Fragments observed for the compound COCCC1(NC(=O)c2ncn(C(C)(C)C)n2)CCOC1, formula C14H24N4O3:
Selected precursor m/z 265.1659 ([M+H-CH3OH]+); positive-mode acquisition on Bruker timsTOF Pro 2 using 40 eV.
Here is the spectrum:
M/Z:
96.081, 97.066, 163.099, 114.093, 125.046, 149.016, 96.021
intensity:
100, 33, 22, 19, 18, 18, 17
ion:
C6H10N+, C6H9O+, C8H11N4+, C6H12NO+, -, -, C3H2N3O+
